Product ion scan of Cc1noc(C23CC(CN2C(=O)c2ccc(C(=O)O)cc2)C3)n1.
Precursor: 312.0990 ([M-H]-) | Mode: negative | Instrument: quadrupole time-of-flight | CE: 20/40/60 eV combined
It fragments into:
m/z 122.0362=0.11;171.0564=0.07;199.0514=0.47;240.0901=0.10;268.1097=0.18;312.0990=1.00.
CCS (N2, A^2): 183.5
